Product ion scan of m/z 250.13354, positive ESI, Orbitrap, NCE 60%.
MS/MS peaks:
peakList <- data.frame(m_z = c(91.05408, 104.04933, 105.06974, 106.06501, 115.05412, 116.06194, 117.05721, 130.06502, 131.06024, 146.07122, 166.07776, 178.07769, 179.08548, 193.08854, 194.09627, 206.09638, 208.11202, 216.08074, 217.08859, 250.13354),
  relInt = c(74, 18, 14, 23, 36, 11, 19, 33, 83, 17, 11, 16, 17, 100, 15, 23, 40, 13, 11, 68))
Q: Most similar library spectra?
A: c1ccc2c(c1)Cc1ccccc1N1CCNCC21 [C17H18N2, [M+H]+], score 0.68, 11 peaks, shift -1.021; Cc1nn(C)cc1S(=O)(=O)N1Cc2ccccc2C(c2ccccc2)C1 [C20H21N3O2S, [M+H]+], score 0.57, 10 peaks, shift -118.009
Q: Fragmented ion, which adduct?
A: [M+H]+
Q: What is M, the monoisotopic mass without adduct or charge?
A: 249.1266
Q: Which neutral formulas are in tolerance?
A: C6H13F2N9 (+0.3 ppm), C8H19N5O2S (+1.3 ppm), C16H15N3 (-1.3 ppm); 4 CHNOPSFCl formulas within 5 ppm
Q: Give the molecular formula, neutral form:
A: C16H15N3
Q: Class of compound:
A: Benzazepines / Dibenzazepines
Q: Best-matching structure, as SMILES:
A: NC1=NCC2c3ccccc3Cc3ccccc3N12
Q: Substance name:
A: epinastine
